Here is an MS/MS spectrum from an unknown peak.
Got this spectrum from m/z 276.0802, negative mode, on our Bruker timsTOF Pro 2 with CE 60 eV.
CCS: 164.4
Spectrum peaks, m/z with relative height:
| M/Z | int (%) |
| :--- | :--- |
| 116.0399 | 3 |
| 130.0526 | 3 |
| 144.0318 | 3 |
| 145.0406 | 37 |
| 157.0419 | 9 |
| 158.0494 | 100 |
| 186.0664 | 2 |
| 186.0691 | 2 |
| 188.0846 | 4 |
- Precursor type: [M-H]-
- What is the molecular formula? C13H15N3O2S
- Predicted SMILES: c1cccc2c(=O)[nH]c(CN(C)C(=O)CSC)nc12
